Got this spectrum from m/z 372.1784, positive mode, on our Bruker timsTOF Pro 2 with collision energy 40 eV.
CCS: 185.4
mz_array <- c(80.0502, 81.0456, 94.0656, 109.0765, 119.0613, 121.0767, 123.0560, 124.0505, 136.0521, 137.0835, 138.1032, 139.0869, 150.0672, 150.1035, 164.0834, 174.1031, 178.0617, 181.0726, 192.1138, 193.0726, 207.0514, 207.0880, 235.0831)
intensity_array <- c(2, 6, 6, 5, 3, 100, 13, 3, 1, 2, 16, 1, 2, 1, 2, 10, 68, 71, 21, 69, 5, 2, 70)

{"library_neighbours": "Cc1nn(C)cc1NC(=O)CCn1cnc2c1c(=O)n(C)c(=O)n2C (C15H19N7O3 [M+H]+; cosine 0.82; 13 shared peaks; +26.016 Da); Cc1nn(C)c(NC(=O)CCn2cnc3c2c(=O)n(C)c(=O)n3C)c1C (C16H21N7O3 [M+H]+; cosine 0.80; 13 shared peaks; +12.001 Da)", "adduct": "[M+H]+", "candidate_formulas": "C17H21N7O3 (+1.4 ppm), C15H26N5O4P (-3.0 ppm), C11H26ClN7O5 (+7.4 ppm); 62 CHNOPSFCl formulas within 10 ppm", "formula": "C17H21N7O3", "fragments": "235.0831 C10H11N4O3+; 193.0726 C8H9N4O2+; 181.0726 C7H9N4O2+; 178.0617 C8H8N3O2+; 121.0767 C7H9N2+", "smiles": "Cn1c(=O)c2c(ncn2CCC(=O)N2CCCC2c2ccn[nH]2)n(C)c1=O"}
